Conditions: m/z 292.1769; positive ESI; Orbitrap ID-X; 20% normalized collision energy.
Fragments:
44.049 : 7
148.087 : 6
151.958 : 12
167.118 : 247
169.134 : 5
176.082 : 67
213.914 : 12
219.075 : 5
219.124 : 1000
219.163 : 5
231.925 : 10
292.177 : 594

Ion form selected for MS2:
[M+H]+
Which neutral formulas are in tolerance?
C14H21N5O2 (+0.3 ppm), C14H29NOS2 (+1.9 ppm), C9H22ClN9 (+3.3 ppm), C11H22FN5O3 (-3.6 ppm), C9H21F4N5O (+4.8 ppm); 6 CHNOPSFCl formulas within 5 ppm
So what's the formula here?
C14H21N5O2
Assigned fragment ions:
219.124 C11H15N4O+; 176.082 C9H10N3O+; 167.118 C9H15N2O+
What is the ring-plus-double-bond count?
7
Detected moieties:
amide; tertiary amine; piperidine
Structure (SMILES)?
CN(C)C(=O)CN1CCC(NC(=O)c2ccnnc2)CC1
